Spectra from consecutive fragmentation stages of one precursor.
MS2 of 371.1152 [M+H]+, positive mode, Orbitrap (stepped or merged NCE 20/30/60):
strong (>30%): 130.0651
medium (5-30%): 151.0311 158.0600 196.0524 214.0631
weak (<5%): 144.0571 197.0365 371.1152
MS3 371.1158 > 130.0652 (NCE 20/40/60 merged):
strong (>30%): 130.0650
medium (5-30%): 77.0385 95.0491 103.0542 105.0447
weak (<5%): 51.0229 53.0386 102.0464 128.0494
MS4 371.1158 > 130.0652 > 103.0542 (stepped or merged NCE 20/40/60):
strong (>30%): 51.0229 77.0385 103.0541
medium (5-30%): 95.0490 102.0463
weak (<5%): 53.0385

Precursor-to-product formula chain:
C20H20ClN2O3+ -(C11H12ClNO3)-> C9H8N+ -(CHN)-> C8H7+
Q: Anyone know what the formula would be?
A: C20H19ClN2O3
Q: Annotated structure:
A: c1(Cl)ccc(C(CNC(=O)Cc2c[nH]c3ccccc23)CC(=O)O)cc1
